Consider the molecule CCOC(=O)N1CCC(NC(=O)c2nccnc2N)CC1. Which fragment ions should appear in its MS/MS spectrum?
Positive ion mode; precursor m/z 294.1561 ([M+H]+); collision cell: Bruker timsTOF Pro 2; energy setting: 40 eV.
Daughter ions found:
m/z | relative abundance | Ion
67.055 | 5 | C5H7+
84.081 | 100 | C5H10N+
94.040 | 44 | C4H4N3+
112.112 | 11 | C7H14N+
121.051 | 15 | C5H5N4+
122.035 | 27 | C5H4N3O+
128.071 | 33 | C6H10NO2+
CCS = 161.3
